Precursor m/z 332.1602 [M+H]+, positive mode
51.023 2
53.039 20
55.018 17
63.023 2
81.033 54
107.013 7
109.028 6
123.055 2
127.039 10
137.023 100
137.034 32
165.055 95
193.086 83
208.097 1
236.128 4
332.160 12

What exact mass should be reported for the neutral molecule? 331.1532. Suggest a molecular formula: C17H21N3O4. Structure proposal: CCOc1ccc(C(=O)NCCn2ncccc2=O)cc1OCC. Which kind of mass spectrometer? Orbitrap ID-X, MSn scans merged into one pseudo-MS2. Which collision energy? stepped or merged NCE 15/20/40/60.
